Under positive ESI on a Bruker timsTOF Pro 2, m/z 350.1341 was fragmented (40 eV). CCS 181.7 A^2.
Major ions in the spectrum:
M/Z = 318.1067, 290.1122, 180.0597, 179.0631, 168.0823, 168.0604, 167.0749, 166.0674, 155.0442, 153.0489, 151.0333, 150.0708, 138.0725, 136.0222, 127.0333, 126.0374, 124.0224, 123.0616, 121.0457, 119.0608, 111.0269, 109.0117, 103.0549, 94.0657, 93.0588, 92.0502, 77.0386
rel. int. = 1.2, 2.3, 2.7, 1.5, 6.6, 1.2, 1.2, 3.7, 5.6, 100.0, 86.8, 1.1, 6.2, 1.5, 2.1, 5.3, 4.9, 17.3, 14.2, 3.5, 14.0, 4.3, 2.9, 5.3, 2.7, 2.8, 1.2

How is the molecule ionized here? [M+H]+
Formula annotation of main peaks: 168.0823 C9H11FNO+, 138.0725 C8H9FN+, 126.0374 C6H8NS+, 123.0616 C8H8F+, 121.0457 C8H6F+, 94.0657 C6H8N+
What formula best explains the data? C17H20FN3O2S
What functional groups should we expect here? amide, methoxy, aniline nitrogen, benzene ring, thiazole, aryl fluoride
Deduced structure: COC(C)(C(=O)NC1CCc2nc(N)sc2C1)c1ccccc1F
